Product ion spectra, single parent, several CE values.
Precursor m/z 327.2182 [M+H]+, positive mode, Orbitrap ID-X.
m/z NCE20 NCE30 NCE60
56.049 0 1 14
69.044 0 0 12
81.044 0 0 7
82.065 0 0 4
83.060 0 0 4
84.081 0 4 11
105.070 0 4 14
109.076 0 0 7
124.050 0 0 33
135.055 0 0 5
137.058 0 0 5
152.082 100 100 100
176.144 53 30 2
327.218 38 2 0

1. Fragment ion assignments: 176.144 C12H18N+; 152.082 C7H10N3O+; 124.050 C5H6N3O+; 105.070 C8H9+; 84.081 C5H10N+; 69.044 C3H5N2+; 56.049 C3H6N+
2. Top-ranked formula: C19H26N4O
3. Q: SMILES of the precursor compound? CCc1nn(C)cc1NC(=O)N1CCC(c2ccccc2C)CC1
